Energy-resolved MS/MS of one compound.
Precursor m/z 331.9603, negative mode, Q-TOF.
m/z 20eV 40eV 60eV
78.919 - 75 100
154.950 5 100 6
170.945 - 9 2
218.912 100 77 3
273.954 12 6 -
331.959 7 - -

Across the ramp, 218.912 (C6H4BrO2S-) is the base peak at the low end and 78.919 (Br-) at the high end.
Adduct	[M-H]-
Fragments	273.954 C9H9BrNO2S-; 218.912 C6H4BrO2S-; 154.950 C6H4Br-; 78.919 Br-
Formula	C11H12BrNO4S
Smiles	C=CCN(CC(=O)O)S(=O)(=O)c1ccc(Br)cc1
